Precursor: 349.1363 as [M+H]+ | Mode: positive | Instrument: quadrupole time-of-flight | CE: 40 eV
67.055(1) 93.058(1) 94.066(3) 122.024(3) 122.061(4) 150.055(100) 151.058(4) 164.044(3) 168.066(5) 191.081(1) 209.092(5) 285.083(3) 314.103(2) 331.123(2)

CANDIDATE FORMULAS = C18H18F2N2O3 (+1.4 ppm), C13H19ClF2N6O (+3.8 ppm), C24H16N2O (+7.9 ppm), C10H19F3N4O6 (+9.6 ppm); 84 CHNOPSFCl formulas within 10 ppm
FORMULA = C18H18F2N2O3
FRAGMENTS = 209.092 C10H13N2O3+; 164.044 C10H6F2+; 150.055 C8H8NO2+; 122.024 C6H4NO2+
RDBE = 10
SMILES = O=C(c1coc(C2CCC2)n1)N1CC(O)CC1c1cc(F)ccc1F
